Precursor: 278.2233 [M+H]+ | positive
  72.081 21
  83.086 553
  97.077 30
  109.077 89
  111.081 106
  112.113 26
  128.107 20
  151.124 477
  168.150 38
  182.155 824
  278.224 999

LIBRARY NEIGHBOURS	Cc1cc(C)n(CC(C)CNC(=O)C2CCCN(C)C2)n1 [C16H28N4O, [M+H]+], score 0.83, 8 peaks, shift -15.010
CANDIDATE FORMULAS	C13H28FN3O2 (-1.9 ppm), C16H27N3O (+2.2 ppm), C15H32ClNO (-4.4 ppm), C9H24FN9 (+7.8 ppm), C13H31N3OS (-10.0 ppm); 6 CHNOPSFCl formulas within 10 ppm
FORMULA	C16H27N3O
SMILES	Cc1cc(C)n(CC(C)CNC(=O)C2CCCCC2)n1
INSTRUMENT	Bruker timsTOF Pro 2
COLLISION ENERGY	stepped 20/40/60 eV
CCS	170.9
